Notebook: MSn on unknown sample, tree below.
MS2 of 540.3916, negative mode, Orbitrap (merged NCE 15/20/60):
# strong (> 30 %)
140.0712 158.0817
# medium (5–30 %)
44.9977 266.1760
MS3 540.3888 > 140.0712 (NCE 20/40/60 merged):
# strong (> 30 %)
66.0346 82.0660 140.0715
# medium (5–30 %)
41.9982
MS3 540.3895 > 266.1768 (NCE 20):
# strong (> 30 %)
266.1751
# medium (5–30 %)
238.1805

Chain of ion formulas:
C30H54NO7- -(C23H44O5)-> C7H10NO2-
C30H54NO7- -(C15H30O4)-> C15H24NO3-
adduct: [M+HCOO]-
formula: C29H53NO5
class: Amino acids, peptides, and analogues
smiles: CCCCCCCCCCCC(CC1OC(=O)C1CCCCCC)OC(=O)C(CC(C)C)NC=O
name: orlistat
